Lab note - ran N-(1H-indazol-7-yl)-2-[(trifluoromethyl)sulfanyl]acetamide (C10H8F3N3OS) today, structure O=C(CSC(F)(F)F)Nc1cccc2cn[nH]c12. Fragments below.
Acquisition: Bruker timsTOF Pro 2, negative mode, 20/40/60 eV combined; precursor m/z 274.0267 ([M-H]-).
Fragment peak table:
74.971 2 C2FS-
100.968 100 CF3S-
132.057 11 C7H6N3-
140.962 6 C3F3OS-
157.028 3
158.036 14 C8H4N3O-
170.036 11
171.043 8
204.024 9 C9H6N3OS-
274.027 15 C10H7F3N3OS-
CCS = 150.2
